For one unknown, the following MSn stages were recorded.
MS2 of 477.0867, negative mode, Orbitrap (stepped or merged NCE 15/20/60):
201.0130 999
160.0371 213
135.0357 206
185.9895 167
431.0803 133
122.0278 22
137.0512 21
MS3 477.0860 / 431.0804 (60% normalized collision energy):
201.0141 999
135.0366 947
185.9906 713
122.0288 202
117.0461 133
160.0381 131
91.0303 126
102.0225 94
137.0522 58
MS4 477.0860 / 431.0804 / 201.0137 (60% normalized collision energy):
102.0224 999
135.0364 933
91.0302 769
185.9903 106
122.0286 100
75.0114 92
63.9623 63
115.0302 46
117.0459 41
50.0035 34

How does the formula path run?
C18H17F4N4O5S-, minus CH2O2 gives C17H15F4N4O3S-, minus C10H9F3N2O gives C7H6FN2O2S-
Adduct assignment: [M+HCOO]-. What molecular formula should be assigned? C17H16F4N4O3S. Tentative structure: CN1c2ccc(F)cc2N(CCNC(=O)Nc2ccccc2C(F)(F)F)S1(=O)=O.
